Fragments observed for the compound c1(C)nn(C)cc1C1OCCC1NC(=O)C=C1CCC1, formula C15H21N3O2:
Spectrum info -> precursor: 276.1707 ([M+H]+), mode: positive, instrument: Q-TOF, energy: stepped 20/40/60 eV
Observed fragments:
m/e, rel_int
95.0503, 35
97.0768, 4
109.0769, 6
123.0927, 3
135.0928, 2
147.0927, 3
152.1191, 8
164.1195, 21
180.1028, 13
182.1301, 100
276.1711, 7
